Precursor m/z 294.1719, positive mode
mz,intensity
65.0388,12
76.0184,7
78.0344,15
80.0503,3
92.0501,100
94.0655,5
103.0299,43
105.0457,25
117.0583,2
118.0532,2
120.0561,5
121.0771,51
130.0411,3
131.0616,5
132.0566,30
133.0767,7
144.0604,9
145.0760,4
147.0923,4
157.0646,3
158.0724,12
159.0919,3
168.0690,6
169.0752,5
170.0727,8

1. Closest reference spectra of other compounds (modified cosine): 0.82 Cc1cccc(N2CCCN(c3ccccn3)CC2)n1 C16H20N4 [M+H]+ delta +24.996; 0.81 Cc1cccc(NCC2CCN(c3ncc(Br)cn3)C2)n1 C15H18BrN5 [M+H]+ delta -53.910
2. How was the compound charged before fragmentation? [M+H]+
3. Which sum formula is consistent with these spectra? C17H19N5
4. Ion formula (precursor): C17H20N5+
5. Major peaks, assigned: 121.0771 C7H9N2+, 103.0299 C6H3N2+, 92.0501 C6H6N+
6. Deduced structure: Cc1cccc(NCC2CCN(c3ncccc3C#N)C2)n1
7. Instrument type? Bruker timsTOF Pro 2
8. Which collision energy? 60 eV
9. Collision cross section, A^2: 164.9
